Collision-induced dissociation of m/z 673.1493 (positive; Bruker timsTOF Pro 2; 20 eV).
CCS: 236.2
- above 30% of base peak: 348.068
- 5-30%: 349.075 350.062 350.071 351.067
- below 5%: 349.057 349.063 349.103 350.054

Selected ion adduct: [2M+Na]+. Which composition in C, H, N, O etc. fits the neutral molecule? C15H14ClF2N3O.
